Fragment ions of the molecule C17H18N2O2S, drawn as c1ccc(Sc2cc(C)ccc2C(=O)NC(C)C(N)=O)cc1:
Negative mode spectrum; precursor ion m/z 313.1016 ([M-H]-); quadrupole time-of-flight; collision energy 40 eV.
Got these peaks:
109.012	100
123.027	50
113.036	42
148.021	30
197.043	22
166.032	18
92.050	6
93.034	2
Ion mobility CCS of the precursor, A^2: 179.2
